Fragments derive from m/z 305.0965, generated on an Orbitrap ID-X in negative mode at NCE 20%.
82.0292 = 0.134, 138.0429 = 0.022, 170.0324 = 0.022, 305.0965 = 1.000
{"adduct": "[M-H]-", "candidate_formulas": "C15H18N2O3S (-0.1 ppm), C13H20F2N2S2 (+0.6 ppm), C23H14O (-2.2 ppm), C11H21ClF2O5 (-2.6 ppm), C10H18F4N2O2S (+4.1 ppm); 28 CHNOPSFCl formulas within 5 ppm", "formula": "C15H18N2O3S", "groups": "amide; thiophene", "smiles": "Cc1oncc1C(=O)NCC1(c2cccs2)CCOCC1"}
